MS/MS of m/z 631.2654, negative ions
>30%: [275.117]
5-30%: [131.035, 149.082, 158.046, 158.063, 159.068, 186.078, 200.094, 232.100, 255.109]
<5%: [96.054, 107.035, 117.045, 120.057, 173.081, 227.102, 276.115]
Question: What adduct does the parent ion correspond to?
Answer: [2M-H]-
Question: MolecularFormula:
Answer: C11H15F3N8
Question: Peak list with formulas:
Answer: 275.117 C11H12FN8-, 159.068 C8H7N4-, 149.082 C7H9N4-, 117.045 C7H5N2-
Question: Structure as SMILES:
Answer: C(c1nnnn1CC(F)(F)F)N1CCCCC1c1nc[nH]n1
Question: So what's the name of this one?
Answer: 2-(1H-1,2,4-triazol-3-yl)-1-{[1-(2,2,2-trifluoroethyl)-1H-1,2,3,4-tetrazol-5-yl]methyl}piperidine
Question: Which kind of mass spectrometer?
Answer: Bruker timsTOF Pro 2
Question: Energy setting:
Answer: 60 eV
Question: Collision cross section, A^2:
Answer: 232.6
